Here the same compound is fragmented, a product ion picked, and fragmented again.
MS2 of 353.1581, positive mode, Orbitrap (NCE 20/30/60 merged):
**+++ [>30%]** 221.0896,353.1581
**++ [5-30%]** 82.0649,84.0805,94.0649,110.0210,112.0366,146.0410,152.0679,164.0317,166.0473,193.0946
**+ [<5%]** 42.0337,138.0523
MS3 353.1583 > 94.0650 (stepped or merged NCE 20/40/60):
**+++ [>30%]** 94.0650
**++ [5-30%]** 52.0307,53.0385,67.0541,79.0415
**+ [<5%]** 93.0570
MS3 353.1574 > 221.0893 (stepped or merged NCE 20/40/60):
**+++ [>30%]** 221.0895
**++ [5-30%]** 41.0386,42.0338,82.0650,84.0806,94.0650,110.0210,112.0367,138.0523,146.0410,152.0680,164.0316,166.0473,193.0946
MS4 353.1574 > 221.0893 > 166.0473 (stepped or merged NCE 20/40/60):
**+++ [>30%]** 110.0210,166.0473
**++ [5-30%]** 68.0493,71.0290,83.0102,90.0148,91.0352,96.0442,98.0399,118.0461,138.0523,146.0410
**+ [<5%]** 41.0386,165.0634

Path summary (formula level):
C17H20F3N4O+ -(C11H12F3N3O)-> C6H8N+
C17H20F3N4O+ -(C8H8N2)-> C9H12F3N2O+ -(C3H5N)-> C6H7F3NO+
{"adduct": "[M+H]+", "formula": "C17H19F3N4O", "smiles": "Cc1nc2ccccc2n1C1CN(C2CCN(CC(F)(F)F)C2=O)C1"}
